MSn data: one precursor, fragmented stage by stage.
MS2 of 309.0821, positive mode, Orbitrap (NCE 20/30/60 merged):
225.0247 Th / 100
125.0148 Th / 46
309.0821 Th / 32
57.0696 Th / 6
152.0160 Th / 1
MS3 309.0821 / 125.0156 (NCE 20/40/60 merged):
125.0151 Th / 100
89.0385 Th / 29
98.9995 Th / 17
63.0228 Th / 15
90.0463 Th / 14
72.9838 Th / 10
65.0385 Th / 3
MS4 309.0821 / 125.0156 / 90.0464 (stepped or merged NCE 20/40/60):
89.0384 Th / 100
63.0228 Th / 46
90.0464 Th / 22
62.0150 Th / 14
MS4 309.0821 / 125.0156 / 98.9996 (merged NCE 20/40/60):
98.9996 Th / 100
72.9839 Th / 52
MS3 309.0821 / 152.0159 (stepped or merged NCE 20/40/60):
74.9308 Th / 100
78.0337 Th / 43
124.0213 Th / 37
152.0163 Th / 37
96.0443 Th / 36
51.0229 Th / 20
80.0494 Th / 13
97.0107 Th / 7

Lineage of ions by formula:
C15H18ClN2OS+, minus C8H12N2OS gives C7H6Cl+, minus Cl gives C7H6+
C15H18ClN2OS+, minus C8H12N2OS gives C7H6Cl+, minus C2H2 gives C5H4Cl+
C15H18ClN2OS+, minus C8H12ClN gives C7H6NOS+
How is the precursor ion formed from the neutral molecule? [M+H]+. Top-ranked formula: C15H17ClN2OS. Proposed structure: CCCCC(=O)Nc1ncc(Cc2ccccc2Cl)s1.
